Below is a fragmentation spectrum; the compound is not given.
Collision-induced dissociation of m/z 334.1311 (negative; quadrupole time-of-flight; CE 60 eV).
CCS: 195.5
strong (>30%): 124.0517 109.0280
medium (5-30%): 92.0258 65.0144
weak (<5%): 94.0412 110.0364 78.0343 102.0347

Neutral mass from [M-H]-: 334.1311 + 1.0073 = 335.1384 Da.
Of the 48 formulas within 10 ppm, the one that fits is C18H17N5O2 (+0.5 ppm, RDBE 13).
Working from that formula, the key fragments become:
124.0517 C5H6N3O-, loss of C13H10N2O
110.0364 C4H4N3O-, loss of C14H12N2O
94.0412 C4H4N3-, loss of C14H12N2O2
92.0258 C4H2N3-, loss of C14H14N2O2
65.0144 C3HN2-, loss of C15H15N3O2
These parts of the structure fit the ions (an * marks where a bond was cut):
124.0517 *Nc1ccnc(OC)n1
110.0364 *Nc1ccnc(O*)n1
94.0412 *Nc1ccnc(*)n1
92.0258 *Nc1ccnc(*)n1
The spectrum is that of 3-(2-methoxypyrimidin-4-yl)-1-[phenyl(pyridin-4-yl)methyl]urea, C18H17N5O2, SMILES COc1nccc(NC(=O)NC(c2ccccc2)c2ccncc2)n1.
